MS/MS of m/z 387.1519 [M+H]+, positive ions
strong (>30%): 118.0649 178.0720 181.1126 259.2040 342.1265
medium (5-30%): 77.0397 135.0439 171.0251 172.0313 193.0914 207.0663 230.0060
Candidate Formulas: C21H20F2N2O3 (+1.1 ppm), C12H25F2N6O2PS (-5.0 ppm), C11H24FN6O6P (-8.5 ppm), C16H19ClN10 (-9.4 ppm); 117 CHNOPSFCl formulas within 10 ppm
Formula: C21H20F2N2O3
Precursor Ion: C21H21F2N2O3+
Fragments: 171.0251 C8H5F2O2+; 135.0439 C8H7O2+; 118.0649 C8H8N+
Smiles: N1(C(=O)c2ccccc2OC(F)F)CCCC1C(=O)N1CCc2ccccc21
Instrument: Bruker timsTOF Pro 2
Collision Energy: 20/40/60 eV combined
Ccs: 263.7
